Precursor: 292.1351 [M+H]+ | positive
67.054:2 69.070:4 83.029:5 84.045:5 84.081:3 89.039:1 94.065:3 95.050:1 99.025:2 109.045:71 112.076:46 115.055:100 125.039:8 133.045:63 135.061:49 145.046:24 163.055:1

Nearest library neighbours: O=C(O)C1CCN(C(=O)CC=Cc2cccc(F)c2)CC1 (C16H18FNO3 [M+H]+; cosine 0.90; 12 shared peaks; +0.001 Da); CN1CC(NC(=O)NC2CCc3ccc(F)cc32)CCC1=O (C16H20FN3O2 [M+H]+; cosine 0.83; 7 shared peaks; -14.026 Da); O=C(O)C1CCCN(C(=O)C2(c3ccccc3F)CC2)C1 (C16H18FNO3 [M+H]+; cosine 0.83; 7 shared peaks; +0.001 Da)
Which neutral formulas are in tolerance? C16H18FNO3 (+2.6 ppm), C16H21NO2S (-5.1 ppm), C11H16F3N5O (-9.9 ppm); 23 CHNOPSFCl formulas within 10 ppm
Write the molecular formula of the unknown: C16H18FNO3
Major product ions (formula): 145.046 C10H6F+; 135.061 C9H8F+; 133.045 C9H6F+; 112.076 C6H10NO+; 109.045 C7H6F+; 84.081 C5H10N+; 84.045 C4H6NO+; 69.070 C5H9+
Identify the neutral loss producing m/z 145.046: C6H13NO3
Rings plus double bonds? 8
Resolved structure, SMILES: O=C(CC=Cc1ccc(F)cc1)NC1CCC(C(=O)O)C1
What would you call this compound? (1R,3S)-3-[4-(4-fluorophenyl)but-3-enamido]cyclopentane-1-carboxylic acid
Which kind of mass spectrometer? Bruker timsTOF Pro 2
CE: 60 eV
Collision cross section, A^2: 172.2
